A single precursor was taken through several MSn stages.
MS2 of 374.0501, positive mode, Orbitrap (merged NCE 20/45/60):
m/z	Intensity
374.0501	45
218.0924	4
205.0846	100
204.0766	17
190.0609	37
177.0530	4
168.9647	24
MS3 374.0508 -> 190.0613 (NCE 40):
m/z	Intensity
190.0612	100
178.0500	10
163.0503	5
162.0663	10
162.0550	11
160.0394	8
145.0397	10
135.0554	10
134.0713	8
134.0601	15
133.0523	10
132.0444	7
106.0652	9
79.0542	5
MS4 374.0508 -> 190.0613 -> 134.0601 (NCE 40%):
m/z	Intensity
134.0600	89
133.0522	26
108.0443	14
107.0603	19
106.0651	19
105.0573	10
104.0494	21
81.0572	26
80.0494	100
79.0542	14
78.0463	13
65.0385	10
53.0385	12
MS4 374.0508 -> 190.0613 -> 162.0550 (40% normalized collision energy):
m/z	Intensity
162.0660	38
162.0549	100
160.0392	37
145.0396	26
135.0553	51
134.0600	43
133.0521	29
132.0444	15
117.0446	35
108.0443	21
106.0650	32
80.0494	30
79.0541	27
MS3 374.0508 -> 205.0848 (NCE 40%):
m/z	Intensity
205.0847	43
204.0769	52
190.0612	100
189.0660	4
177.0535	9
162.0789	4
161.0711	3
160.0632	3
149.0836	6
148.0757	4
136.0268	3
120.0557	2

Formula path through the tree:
C17H17BrN3O2+ -(C8H9Br)-> C9H8N3O2+ -(CN2O)-> C8H8NO+
C17H17BrN3O2+ -(C8H9Br)-> C9H8N3O2+ -(N2)-> C9H8NO2+
C17H17BrN3O2+ -(C7H6Br)-> C10H11N3O2+
Q: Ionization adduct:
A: [M+H]+
Q: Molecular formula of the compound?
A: C17H16BrN3O2
Q: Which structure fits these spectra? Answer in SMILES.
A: O=c1[nH]n2c(=O)c3c([nH]c2c1Cc1cccc(Br)c1)CCCC3
